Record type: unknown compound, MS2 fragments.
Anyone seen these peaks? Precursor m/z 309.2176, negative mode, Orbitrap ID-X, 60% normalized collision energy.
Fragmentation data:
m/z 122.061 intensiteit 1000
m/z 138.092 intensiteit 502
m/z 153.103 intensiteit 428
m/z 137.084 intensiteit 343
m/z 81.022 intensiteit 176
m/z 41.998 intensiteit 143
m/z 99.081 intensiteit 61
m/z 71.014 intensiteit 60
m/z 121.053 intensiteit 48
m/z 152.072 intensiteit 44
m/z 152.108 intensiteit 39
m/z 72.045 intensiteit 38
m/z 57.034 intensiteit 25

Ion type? [M-H]-. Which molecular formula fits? C17H30N2O3. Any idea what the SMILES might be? CCCCCC(O)CCC(=O)NNC1=CC(=O)CC(C)(C)C1.
